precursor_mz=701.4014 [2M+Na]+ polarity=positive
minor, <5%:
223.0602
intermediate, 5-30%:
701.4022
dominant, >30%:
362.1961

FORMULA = C19H25N5O
PRECURSOR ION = C38H50N10NaO2+
FRAGMENTS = 362.1961 C19H25N5NaO+, 223.0602 C10H8N4NaO+
SMILES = O=C(Nc1ncn(Cc2ccccc2)n1)N1CCC2CCCCC2C1
INSTRUMENT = Bruker timsTOF Pro 2
COLLISION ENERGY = stepped 20/40/60 eV
CCS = 268.9
